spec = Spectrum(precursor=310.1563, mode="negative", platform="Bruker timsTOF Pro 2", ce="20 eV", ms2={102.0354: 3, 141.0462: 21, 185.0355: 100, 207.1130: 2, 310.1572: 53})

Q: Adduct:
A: [M-H]-
Q: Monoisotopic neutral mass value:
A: 311.1634
Q: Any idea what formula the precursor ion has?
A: C18H20N3O2-
Q: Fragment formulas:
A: 185.0355 C10H5N2O2-, 141.0462 C9H5N2-
Q: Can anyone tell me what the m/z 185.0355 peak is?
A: C10H5N2O2-
Q: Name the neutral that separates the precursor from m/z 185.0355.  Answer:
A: C8H15N
Q: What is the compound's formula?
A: C18H21N3O2
Q: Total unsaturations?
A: 10
Q: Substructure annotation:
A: amide; nitrile; benzene ring
Q: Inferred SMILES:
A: C1CCC(N(C(=O)CNC(=O)c2ccc(C#N)cc2)C2CC2)C1
